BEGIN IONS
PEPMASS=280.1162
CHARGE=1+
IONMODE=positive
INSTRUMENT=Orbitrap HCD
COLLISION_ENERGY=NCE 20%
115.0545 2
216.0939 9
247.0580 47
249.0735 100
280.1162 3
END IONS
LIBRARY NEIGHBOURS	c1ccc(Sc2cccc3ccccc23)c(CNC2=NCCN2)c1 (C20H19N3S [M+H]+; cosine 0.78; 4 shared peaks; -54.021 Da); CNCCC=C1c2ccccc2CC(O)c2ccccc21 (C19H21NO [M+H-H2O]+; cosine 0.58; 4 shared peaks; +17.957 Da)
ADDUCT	[M+H]+
CANDIDATE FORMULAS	C9H17F4NO4 (-1.6 ppm), C12H16F3NO3 (+2.5 ppm), C18H17NS (+2.7 ppm), C9H18ClN5O3 (-3.2 ppm), C8H15F2N7S (+4.1 ppm); 9 CHNOPSFCl formulas within 5 ppm
FORMULA	C18H17NS
PRECURSOR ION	C18H18NS+
FRAGMENTS	249.0735 C17H13S+; 247.0580 C17H11S+
NAME	IFN alpha-IFNAR-IN-1
SMILES	CNCc1ccccc1Sc1cccc2ccccc12
